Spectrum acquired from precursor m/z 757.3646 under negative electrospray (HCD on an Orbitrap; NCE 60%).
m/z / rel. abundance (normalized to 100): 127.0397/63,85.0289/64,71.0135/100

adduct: [M+HCOO]-
formula: C36H56O14
class: Lipids and lipid-like molecules > Steroids and steroid derivatives > Steroid lactones
np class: Terpenoids > Steroids
smiles: COC1C(O)C(OC2CC(O)C3(C)C(CCC4C3CCC3(C)C(C5=CC(=O)OC5)CCC43O)C2)OC(C)C1OC1OC(CO)C(O)C(O)C1O
name: Acobioside a
reported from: Acokanthera oblongifolia
